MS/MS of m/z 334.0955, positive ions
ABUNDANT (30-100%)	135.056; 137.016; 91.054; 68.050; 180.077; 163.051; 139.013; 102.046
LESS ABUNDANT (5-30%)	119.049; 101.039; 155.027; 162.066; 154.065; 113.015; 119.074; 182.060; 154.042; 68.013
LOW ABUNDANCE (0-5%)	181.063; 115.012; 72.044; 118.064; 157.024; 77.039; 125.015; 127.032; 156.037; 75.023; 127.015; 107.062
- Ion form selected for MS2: [M+H]+
- MONOISOTOPIC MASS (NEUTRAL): 333.0880
- Possible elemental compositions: C16H16ClN3O3 (+0.6 ppm), C9H10F3N9O2 (-8.2 ppm), C12H20N3O4PS (-9.0 ppm), C11H12N9O2P (+9.2 ppm); 71 CHNOPSFCl formulas within 10 ppm
- What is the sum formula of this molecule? C16H16ClN3O3
- Loss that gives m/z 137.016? C8H11N3O3
- Key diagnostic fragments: 91.054 = benzyl/tropylium
- Detected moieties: amide; alcohol; benzene ring; pyrimidine; aryl chloride
- In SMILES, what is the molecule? O=C(NC(CO)c1cccc(Cl)c1)c1cc(=O)[nH]c(C2CC2)n1
- Instrument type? Bruker timsTOF Pro 2
- CE: 40 eV
- Collision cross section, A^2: 186.0
